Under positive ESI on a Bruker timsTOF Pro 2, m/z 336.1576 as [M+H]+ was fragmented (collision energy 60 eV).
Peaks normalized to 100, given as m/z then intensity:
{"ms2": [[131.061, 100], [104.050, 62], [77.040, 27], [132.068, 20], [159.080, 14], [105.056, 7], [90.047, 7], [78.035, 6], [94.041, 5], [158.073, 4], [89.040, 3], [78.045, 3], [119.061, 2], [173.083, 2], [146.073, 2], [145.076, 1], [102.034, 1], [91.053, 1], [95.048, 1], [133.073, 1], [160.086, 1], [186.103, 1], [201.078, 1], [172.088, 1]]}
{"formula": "C17H17N7O", "name": "3-amino-N-cyclopropyl-N-{[4-(1H-1,2,4-triazol-1-yl)phenyl]methyl}pyrazine-2-carboxamide", "smiles": "Nc1nccnc1C(=O)N(Cc1ccc(-n2cncn2)cc1)C1CC1"}
